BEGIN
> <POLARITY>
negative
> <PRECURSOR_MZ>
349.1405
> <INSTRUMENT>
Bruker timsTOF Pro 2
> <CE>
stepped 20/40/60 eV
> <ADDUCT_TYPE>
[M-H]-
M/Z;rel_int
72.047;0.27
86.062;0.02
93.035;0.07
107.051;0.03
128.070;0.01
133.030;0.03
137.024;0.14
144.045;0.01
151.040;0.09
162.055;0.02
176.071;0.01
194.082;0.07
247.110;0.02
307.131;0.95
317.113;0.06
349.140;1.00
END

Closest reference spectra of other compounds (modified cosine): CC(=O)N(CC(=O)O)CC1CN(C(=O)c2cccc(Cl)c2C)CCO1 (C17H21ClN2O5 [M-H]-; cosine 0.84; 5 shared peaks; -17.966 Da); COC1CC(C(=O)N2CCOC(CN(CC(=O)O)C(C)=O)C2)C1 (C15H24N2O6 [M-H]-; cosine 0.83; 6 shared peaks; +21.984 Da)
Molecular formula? C17H22N2O6
Q: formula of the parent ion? C17H21N2O6-
Q: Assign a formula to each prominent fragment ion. 317.113 C16H17N2O5-; 307.131 C15H19N2O5-; 194.082 C10H12NO3-; 151.040 C8H7O3-; 137.024 C7H5O3-; 133.030 C8H5O2-; 93.035 C6H5O-; 72.047 C3H6NO-
Losses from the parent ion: CH4O (methanol) to 317.113, C2H2O (ketene) to 307.131
Give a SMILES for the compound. COc1ccccc1C(=O)N1CCOC(CN(CC(=O)O)C(C)=O)C1
